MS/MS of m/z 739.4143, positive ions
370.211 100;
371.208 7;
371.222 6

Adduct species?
[2M+H]+
Elemental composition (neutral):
C19H26F3N3O
Instrument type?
Bruker timsTOF Pro 2
Energy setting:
20 eV
CCS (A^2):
271.4
